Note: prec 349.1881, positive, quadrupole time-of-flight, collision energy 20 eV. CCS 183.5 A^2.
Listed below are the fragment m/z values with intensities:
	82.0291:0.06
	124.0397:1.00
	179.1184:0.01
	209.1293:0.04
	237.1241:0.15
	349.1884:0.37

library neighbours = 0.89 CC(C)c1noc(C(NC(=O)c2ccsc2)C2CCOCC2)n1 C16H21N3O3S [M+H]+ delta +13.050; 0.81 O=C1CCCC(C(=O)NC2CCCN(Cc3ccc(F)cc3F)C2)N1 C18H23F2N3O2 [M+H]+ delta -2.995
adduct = [M+H]+
candidate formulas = C14H25FN4O5 (-0.2 ppm), C17H24N4O4 (+3.1 ppm), C11H26F2N4O6 (-3.5 ppm), C12H25ClN8O2 (+5.5 ppm); 38 CHNOPSFCl formulas within 10 ppm
formula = C17H24N4O4
fragments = 237.1241 C12H17N2O3+, 209.1293 C11H17N2O2+, 124.0397 C6H6NO2+, 82.0291 C4H4NO+
smiles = Cc1noc(C)c1C(=O)NC(c1nc(C(C)C)no1)C1CCOCC1
